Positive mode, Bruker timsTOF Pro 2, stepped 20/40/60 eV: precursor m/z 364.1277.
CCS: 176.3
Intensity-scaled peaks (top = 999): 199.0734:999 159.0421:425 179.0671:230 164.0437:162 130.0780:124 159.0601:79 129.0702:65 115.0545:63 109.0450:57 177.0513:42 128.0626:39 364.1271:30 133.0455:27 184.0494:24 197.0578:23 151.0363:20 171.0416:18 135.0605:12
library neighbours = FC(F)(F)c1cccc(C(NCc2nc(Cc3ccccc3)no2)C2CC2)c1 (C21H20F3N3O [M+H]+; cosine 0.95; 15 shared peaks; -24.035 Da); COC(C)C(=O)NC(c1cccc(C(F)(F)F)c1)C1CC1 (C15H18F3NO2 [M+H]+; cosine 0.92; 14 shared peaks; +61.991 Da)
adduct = [M+H]+
candidate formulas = C11H16F3N9S (+0.8 ppm), C18H16F3N3O2 (+2.6 ppm), C12H18FN5O7 (+3.8 ppm); 99 CHNOPSFCl formulas within 10 ppm
formula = C18H16F3N3O2
precursor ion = C18H17F3N3O2+
groups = secondary amine; benzene ring; furan; trifluoromethyl
smiles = FC(F)(F)c1cccc(C(NCc2nc(-c3ccco3)no2)C2CC2)c1
